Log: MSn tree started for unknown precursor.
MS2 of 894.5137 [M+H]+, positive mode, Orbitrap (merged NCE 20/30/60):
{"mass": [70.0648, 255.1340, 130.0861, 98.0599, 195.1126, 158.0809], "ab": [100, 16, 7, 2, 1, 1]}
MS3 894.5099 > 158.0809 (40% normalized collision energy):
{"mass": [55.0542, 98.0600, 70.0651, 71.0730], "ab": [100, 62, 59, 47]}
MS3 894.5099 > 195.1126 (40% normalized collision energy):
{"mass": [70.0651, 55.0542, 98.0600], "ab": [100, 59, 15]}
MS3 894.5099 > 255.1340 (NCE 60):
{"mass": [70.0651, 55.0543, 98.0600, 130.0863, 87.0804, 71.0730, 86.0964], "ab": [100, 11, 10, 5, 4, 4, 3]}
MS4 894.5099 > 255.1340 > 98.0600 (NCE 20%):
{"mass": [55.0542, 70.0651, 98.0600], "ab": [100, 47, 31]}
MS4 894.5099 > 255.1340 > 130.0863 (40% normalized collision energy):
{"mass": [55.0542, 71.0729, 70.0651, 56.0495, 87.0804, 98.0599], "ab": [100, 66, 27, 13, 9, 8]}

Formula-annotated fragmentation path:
C50H68N7O8+ -(C43H56N6O5)-> C7H12NO3+
C50H68N7O8+ -(C40H53N5O6)-> C10H15N2O2+
C50H68N7O8+ -(C38H49N5O4)-> C12H19N2O4+ -(C6H7NO2)-> C6H12NO2+
{"formula": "C50H67N7O8", "smiles": "COC(=O)NC(C(=O)N1CCCC1C(=O)Nc1ccc(C2CCC(c3ccc(NC(=O)C4CCCN4C(=O)C(NC(=O)OC)C(C)C)cc3)N2c2ccc(C(C)(C)C)cc2)cc1)C(C)C", "name": "Ombitasvir"}
